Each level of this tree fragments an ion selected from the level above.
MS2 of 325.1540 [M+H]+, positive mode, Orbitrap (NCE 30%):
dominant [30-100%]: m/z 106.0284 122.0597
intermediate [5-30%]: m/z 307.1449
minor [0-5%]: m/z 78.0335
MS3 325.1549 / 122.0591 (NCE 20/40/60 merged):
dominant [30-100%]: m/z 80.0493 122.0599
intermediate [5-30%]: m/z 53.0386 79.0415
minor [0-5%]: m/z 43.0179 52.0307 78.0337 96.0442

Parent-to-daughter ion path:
C19H21N2O3+, minus C12H13NO2 gives C7H8NO+
FORMULA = C19H20N2O3
SMILES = CCCCN1C(=O)C(O)(CC(=O)c2cccnc2)c2ccccc21
NAME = 1-butyl-3-hydroxy-3-[2-oxo-2-(pyridin-3-yl)ethyl]-1,3-dihydro-2H-indol-2-one
